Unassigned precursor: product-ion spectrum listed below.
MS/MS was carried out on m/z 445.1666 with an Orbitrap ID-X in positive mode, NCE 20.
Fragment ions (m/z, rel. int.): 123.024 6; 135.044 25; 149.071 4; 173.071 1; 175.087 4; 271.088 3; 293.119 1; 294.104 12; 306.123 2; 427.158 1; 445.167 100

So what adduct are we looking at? [M+H]+
Composition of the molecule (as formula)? C25H21FN4O3
Structural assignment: COc1cccc(C(=O)NN=C(c2ccccc2F)c2c(C)[nH]n(-c3ccccc3)c2=O)c1
So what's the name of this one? N'-[(2-fluorophenyl)(5-hydroxy-3-methyl-1-phenyl-1H-pyrazol-4-yl)methylene]-3-methoxybenzohydrazide
